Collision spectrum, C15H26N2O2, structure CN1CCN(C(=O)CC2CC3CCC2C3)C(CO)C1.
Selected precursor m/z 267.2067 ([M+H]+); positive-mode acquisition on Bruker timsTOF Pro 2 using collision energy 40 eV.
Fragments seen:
Large: 109.102 / 131.119
Medium: 67.055 / 70.065 / 81.070 / 95.086 / 98.084 / 113.108
Small: 82.066 / 84.082 / 129.103 / 194.154
